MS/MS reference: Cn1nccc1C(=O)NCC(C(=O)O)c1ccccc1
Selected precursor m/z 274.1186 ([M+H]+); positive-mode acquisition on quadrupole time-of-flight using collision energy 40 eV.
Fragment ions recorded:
{"peaks": [[81.0450, 11, "C4H5N2+"], [82.0529, 20, "C4H6N2+"], [83.0614, 19, "C4H7N2+"], [95.0608, 16], [103.0548, 18, "C8H7+"], [109.0400, 100, "C5H5N2O+"], [128.0501, 15, "C9H6N+"], [138.0664, 48, "C6H8N3O+"]]}
